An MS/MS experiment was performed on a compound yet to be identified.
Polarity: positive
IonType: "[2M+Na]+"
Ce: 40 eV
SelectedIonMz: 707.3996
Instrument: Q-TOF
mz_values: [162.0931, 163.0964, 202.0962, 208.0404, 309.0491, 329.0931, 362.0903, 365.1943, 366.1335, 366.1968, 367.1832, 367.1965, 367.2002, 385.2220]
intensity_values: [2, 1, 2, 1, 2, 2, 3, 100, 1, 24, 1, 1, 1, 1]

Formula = C19H26N4O2
Smiles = COc1cccc2c1CCN(C(=O)NCCc1c(C)nn(C)c1C)C2
Name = 5-methoxy-N-[2-(1,3,5-trimethyl-1H-pyrazol-4-yl)ethyl]-1,2,3,4-tetrahydroisoquinoline-2-carboxamide
